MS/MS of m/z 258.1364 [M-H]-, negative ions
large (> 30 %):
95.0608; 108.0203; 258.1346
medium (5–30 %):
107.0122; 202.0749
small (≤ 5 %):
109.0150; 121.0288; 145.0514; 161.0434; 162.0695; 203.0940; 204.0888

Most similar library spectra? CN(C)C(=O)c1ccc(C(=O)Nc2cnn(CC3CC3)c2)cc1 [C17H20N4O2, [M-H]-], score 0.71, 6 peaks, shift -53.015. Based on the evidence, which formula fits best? C13H17N5O. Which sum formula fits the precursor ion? C13H16N5O-. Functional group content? amide, pyrazole. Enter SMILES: Cc1cc(C(=O)Nc2ccnn2CC2CC2)n(C)n1. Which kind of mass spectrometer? Bruker timsTOF Pro 2. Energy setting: 40 eV. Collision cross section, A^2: 163.9.
